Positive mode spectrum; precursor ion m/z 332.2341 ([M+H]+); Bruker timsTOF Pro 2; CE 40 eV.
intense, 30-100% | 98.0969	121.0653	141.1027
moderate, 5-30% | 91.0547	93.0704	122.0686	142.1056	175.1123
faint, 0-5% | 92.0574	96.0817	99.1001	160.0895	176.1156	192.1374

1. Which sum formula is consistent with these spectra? C19H29N3O2
2. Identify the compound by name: 3-{[1-(2-methoxyphenyl)cyclobutyl]methyl}-1-[(piperidin-4-yl)methyl]urea
3. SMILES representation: C1(CNC(=O)NCC2(c3ccccc3OC)CCC2)CCNCC1
